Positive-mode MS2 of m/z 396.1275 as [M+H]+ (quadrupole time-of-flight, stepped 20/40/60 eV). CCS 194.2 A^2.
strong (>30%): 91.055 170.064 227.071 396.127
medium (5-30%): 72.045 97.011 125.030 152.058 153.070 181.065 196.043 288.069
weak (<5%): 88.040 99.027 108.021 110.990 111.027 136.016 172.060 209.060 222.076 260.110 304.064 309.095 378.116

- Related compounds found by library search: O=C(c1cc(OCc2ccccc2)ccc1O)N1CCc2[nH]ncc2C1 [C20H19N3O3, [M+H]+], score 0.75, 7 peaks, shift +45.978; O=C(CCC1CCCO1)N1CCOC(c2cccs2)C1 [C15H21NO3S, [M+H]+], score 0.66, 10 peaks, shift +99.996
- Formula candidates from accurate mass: C19H22FNO5S (-0.1 ppm), C22H21NO4S (+2.8 ppm), C12H20ClF2N9S (-4.2 ppm), C14H19F6NO5 (+8.8 ppm), C20H21N5S2 (-9.1 ppm); 147 CHNOPSFCl formulas within 10 ppm
- From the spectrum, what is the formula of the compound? C22H21NO4S
- Assign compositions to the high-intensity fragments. 227.071 C14H11O3+; 181.065 C13H9O+; 170.064 C8H12NOS+; 125.030 C6H7NS+; 91.055 C7H7+
- Which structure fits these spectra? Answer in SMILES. O=C(c1cc(OCc2ccccc2)ccc1O)N1CCOC(c2ccsc2)C1
- Any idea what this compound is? 4-(benzyloxy)-2-[2-(thiophen-3-yl)morpholine-4-carbonyl]phenol
